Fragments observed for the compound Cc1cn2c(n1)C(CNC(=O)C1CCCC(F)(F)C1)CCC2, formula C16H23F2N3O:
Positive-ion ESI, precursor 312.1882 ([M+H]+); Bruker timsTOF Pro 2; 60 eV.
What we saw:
strong (>30%): 135.092 [C8H11N2+] 149.108 [C9H13N2+]
medium (5-30%): 79.055 95.061 99.061 [C6H8F+] 121.076 [C7H9N2+] 133.076 [C8H9N2+] 134.084 [C8H10N2+]
CCS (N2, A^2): 172.9
